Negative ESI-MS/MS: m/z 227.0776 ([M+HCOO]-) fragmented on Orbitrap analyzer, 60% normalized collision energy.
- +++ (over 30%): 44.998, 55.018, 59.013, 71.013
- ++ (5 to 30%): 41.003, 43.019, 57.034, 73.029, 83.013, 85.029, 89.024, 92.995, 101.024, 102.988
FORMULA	C6H14O6
FRAGMENTS	101.024 C4H5O3-, 89.024 C3H5O3-, 71.013 C3H3O2-, 59.013 C2H3O2-, 55.018 C3H3O-
CLASS	Carbohydrates and carbohydrate conjugates
NP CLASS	Carbohydrates; Saccharides; Monosaccharides
SMILES	OCC(O)C(O)C(O)C(O)CO
REPORTED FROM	Theonella swinhoei, Aronia melanocarpa and others
